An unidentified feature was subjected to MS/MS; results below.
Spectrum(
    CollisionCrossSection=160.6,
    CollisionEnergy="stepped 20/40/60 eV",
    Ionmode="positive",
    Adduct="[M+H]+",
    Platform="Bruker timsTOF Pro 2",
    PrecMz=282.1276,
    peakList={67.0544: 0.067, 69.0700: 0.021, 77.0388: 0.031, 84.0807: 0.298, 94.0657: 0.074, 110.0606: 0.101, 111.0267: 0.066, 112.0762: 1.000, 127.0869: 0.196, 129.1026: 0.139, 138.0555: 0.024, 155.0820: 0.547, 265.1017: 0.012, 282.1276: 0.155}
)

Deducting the [M+H]+ adduct from the precursor gives 282.1276 - 1.0073 = 281.1203 Da.
Tolerance 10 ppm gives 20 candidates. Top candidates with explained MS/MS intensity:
C13H19N3O2S +1.9 ppm, 100%
C10H20FN3O3S -2.2 ppm, 98%
C10H17F2N3O4 +5.7 ppm, 95%
C13H16FN3O3 +9.8 ppm, 97%
Best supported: C13H19N3O2S, mass error +1.9 ppm, RDBE 6.
Main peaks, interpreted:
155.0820 C7H11N2O2+, loss of C6H9NS
129.1026 C6H13N2O+, loss of C7H7NOS
127.0869 C6H11N2O+, loss of C7H9NOS
112.0762 C6H10NO+, loss of C7H10N2OS
110.0606 C6H8NO+, loss of C7H12N2OS
94.0657 C6H8N+, loss of C7H12N2O2S
84.0807 C5H10N+, loss of C8H10N2O2S; tetrahydropyridinium (piperidine type)
Here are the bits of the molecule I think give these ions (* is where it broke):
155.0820 *C(=O)N1CCC(C(N)=O)CC1
129.1026 *N1CCC(C(N)=O)CC1
127.0869 *N1CCC(C(N)=O)CC1
84.0807 *C1CCN(*)CC1
It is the C13H19N3O2S compound drawn as c1ccsc1CCNC(=O)N1CCC(C(N)=O)CC1.
